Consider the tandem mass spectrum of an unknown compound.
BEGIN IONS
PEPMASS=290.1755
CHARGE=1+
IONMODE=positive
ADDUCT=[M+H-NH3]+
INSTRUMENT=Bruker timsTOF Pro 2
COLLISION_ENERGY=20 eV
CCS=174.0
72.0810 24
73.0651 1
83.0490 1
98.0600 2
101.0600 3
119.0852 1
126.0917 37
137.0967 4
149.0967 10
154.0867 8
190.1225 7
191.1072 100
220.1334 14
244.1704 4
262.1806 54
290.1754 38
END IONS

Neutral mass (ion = [M+H-NH3]+): 290.1755 + 16.0193 = 306.1948 Da.
The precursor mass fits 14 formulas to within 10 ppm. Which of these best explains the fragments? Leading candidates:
C10H26N8OS -0.8 ppm, 90%
C17H26N2O3 +1.4 ppm, 100%
C12H27ClN6O +4.2 ppm, 88%
C11H27N6O2P +4.8 ppm, 98%
C10H23FN8O2 +6.4 ppm, 79%
Result: C17H26N2O3 explains the most MS/MS signal at +1.4 ppm, RDBE 6.
Assign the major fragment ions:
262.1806 C16H24NO2+, loss of carbon monoxide (CO)
220.1334 C13H18NO2+, loss of C4H6O
191.1072 C12H15O2+, loss of C5H9NO
154.0867 C8H12NO2+, loss of C9H12O
149.0967 C10H13O+, loss of C7H11NO2
126.0917 C7H12NO+, loss of C10H12O2
72.0810 C4H10N+, loss of C13H14O3
For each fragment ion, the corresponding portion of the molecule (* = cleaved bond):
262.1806 *C(C)(C)CNC(=O)CCOc1cc(C)cc(C)c1C
220.1334 *CNC(=O)CCOc1cc(C)cc(C)c1C
191.1072 *C(=O)CCOc1cc(C)cc(C)c1C
154.0867 *CCC(=O)NCC(C)(C)C(*)=O
Annotation: C(N)(=O)C(C)(C)CNC(=O)CCOc1cc(C)cc(C)c1C, C17H26N2O3
